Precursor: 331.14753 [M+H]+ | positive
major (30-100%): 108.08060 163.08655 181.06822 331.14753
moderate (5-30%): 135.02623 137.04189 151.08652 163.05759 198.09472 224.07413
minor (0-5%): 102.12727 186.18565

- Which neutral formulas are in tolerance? C18H22N2O2S (+0.2 ppm), C13H23ClN6S (+2.8 ppm), C12H28Cl2N4S (-2.8 ppm); 30 CHNOPSFCl formulas within 5 ppm
- What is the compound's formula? C18H22N2O2S
- Fragment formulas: 181.06822 C10H13OS+, 163.08655 C9H11N2O+, 108.08060 C7H10N+
- Best-matching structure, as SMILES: Cc1ccccc1NC(=O)NCC1(c2cccs2)CCOCC1
- Which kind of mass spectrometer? Orbitrap ID-X
- Which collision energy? NCE 20%
